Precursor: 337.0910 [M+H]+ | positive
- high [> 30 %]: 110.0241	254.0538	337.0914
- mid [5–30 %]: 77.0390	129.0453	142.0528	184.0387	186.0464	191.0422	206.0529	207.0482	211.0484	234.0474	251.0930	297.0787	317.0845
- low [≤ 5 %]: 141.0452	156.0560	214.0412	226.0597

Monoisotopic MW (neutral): 336.0834
Predicted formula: C15H11F3N4O2
Which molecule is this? 5-methyl-N-[1-phenyl-5-(trifluoromethyl)-1H-pyrazol-4-yl]-1,2-oxazole-3-carboxamide
Give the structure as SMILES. Cc1cc(C(=O)Nc2cnn(-c3ccccc3)c2C(F)(F)F)no1
Instrument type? Bruker timsTOF Pro 2
Energy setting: 20/40/60 eV combined
Collision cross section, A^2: 171.6
